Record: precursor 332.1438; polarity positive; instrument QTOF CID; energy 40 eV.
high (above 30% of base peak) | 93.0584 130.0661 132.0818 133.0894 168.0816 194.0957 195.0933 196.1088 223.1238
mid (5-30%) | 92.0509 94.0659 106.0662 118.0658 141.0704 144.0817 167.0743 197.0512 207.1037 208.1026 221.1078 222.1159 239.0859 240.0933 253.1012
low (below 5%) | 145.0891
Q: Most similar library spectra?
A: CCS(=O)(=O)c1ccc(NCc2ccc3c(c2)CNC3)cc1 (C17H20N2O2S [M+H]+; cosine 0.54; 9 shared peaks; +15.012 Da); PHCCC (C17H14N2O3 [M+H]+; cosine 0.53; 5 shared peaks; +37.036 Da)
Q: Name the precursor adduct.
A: [M+H]+
Q: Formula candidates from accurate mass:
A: C17H21N3O2S (+3.2 ppm), C12H27FNO4PS (-5.2 ppm), C10H18FN9OS (+7.9 ppm); 54 CHNOPSFCl formulas within 10 ppm
Q: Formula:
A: C17H21N3O2S
Q: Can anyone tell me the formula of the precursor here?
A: C17H22N3O2S+
Q: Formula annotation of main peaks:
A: 195.0933 C13H11N2+, 133.0894 C9H11N+, 130.0661 C9H8N+
Q: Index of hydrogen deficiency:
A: 9
Q: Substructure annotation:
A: aniline nitrogen; sulfonamide; benzene ring; pyridine
Q: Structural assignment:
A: CN(C)S(=O)(=O)c1ccc2c(c1)N(Cc1ccccn1)CCC2
